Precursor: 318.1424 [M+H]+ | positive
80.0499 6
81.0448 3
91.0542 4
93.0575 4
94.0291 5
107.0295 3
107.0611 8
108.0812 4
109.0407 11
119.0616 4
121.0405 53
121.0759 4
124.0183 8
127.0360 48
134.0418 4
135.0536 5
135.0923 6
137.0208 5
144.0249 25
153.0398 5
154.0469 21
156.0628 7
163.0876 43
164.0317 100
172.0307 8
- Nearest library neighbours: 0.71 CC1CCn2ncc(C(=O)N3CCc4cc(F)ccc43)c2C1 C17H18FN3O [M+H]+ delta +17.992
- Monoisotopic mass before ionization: 317.1340
- Candidate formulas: C17H17F2N3O (+3.6 ppm), C7H15F4N9O (+4.9 ppm), C12H23F3NO3P (-5.2 ppm), C13H23ClF3NO2 (-5.7 ppm), C14H21F2N3OS (-7.0 ppm); 38 CHNOPSFCl formulas within 10 ppm
- What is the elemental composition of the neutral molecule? C17H17F2N3O
- Which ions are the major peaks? 164.0317 C9H4F2N+; 163.0876 C9H11N2O+; 156.0628 C8H8F2N+; 154.0469 C8H6F2N+; 144.0249 C9H3FN+; 127.0360 C7H5F2+; 121.0405 C6H5N2O+; 109.0407 C5H5N2O+
- Enter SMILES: c12c(C(=O)N3CCc4cc(F)c(F)cc43)cnn1CCC(C)C2
- Instrument: Bruker timsTOF Pro 2
- Energy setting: 60 eV
- Collision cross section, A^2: 175.8
